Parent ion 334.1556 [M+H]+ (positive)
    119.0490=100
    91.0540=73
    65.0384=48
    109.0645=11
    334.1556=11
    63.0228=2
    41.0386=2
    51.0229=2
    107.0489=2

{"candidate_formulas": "C13H24F4NO2P (+0.7 ppm), C20H19N3O2 (+1.8 ppm), C11H26Cl2FN5O (-4.6 ppm); 25 CHNOPSFCl formulas within 5 ppm", "formula": "C20H19N3O2", "diagnostic_ions": "91.0540 = benzyl/tropylium", "rdbe": "13", "smiles": "Cc1ccccc1C(=O)Nc1ccccc1Cc1nc(C2CC2)no1", "instrument": "Orbitrap ID-X, MSn scans merged into one pseudo-MS2", "collision_energy": "NCE 15/20/40/60 merged"}
